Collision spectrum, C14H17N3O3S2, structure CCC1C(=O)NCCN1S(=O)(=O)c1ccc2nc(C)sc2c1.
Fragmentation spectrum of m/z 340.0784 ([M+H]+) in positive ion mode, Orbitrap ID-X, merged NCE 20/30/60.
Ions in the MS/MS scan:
high, 30-100%: 149.0292 [C8H7NS+]	312.0834 [C13H18N3O2S2+]	340.0781 [C14H18N3O3S2+]
mid, 5-30%: 58.0649 [C3H8N+]	70.0649 [C4H8N+]	148.0214 [C8H6NS+]	176.0276	255.0254 [C10H11N2O2S2+]
